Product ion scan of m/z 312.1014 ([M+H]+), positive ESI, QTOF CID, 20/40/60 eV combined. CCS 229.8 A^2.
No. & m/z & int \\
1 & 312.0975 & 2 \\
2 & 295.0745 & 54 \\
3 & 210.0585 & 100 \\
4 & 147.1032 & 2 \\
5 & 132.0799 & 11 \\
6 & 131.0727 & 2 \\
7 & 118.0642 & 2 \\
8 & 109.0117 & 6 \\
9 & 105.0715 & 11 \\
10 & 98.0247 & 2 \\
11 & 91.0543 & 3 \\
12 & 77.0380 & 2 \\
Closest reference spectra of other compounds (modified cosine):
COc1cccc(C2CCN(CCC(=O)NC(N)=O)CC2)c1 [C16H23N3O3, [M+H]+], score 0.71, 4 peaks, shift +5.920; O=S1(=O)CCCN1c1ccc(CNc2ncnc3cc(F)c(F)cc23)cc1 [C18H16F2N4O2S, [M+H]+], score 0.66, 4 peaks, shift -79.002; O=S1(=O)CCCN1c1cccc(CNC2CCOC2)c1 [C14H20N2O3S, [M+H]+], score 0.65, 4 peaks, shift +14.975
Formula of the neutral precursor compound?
C13H17N3O4S
Peaks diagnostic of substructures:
91.0543 = benzyl/tropylium
What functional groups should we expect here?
amide, imide, sulfone, tertiary amine, urea, benzene ring
Translate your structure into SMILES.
NC(=O)NC(=O)CCN1CCS(=O)(=O)c2ccccc2C1
